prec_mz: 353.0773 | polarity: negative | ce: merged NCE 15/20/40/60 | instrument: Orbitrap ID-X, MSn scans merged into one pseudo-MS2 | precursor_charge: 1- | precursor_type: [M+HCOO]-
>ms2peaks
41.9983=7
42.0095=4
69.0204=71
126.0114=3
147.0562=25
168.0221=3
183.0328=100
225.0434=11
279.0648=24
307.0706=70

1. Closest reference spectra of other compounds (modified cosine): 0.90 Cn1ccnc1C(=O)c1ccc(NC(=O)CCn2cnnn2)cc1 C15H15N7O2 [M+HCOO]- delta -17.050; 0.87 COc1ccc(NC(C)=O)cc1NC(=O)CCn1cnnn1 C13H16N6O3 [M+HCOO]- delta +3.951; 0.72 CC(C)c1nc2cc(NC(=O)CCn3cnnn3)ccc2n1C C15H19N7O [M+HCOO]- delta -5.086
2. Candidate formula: C12H13ClN6O2
3. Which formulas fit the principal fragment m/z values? 307.0706 C12H12ClN6O2-, 225.0434 C10H10ClN2O2-, 183.0328 C8H8ClN2O-, 147.0562 C8H7N2O-, 69.0204 CHN4-
4. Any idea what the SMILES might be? CNC(=O)c1cc(NC(=O)CCn2cnnn2)ccc1Cl
